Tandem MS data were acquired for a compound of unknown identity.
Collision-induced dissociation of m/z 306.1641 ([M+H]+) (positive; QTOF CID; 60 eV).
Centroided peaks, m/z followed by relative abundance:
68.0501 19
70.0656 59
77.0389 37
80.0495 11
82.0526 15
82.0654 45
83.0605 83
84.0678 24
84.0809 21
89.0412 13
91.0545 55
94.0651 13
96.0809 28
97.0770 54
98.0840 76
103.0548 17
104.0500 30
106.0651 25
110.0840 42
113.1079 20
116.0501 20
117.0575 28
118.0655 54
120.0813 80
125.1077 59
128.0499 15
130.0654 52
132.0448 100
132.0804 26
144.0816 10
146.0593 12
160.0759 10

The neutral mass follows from [M+H]+ as 306.1641 - 1.0073 = 305.1568 Da.
Accurate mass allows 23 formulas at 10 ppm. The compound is C16H23N3OS (+2.1 ppm, 7 rings plus double bonds).
Observed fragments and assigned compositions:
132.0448 C8H6NO+, loss of C8H18N2S
125.1077 C7H13N2+, loss of C9H11NOS
120.0813 C8H10N+, loss of C8H14N2OS
98.0840 C5H10N2+, loss of C11H14NOS
83.0605 C4H7N2+, loss of C12H17NOS
So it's CSCc1ccccc1NC(=O)C1CN2CCN1CC2C, which fits C16H23N3OS.
Stereo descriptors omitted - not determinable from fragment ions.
